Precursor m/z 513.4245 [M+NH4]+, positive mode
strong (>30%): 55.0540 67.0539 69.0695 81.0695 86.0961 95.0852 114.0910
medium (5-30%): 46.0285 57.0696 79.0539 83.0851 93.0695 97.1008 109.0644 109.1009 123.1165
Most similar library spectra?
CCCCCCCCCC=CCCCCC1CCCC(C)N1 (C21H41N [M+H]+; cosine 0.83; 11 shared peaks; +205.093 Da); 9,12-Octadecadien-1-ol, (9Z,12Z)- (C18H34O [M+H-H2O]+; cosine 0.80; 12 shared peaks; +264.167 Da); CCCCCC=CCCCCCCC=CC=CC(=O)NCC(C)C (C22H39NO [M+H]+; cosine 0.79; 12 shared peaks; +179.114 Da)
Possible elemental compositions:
C22H50FN7O4 (-0.3 ppm), C33H53NS (+1.6 ppm), C25H49N7O3 (+2.0 ppm), C29H53NO5 (-3.4 ppm), C25H49F4N5 (-3.5 ppm); 14 CHNOPSFCl formulas within 5 ppm
Formula:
C29H53NO5
What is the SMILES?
CCCCCCCCCCCC(CC1OC(=O)C1CCCCCC)OC(=O)C(CC(C)C)NC=O
Best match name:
orlistat
Instrument:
Orbitrap ID-X
CE:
NCE 60
